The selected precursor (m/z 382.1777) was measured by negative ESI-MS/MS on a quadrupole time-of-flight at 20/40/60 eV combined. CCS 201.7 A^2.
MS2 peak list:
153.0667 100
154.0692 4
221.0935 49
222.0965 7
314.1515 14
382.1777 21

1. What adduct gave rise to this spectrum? [M-H]-
2. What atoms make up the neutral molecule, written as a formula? C21H25N3O4
3. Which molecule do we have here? N-{[4-(ethylcarbamoyl)phenyl]methyl}-1-(furan-2-carbonyl)piperidine-2-carboxamide
4. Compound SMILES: CCNC(=O)c1ccc(CNC(=O)C2CCCCN2C(=O)c2ccco2)cc1
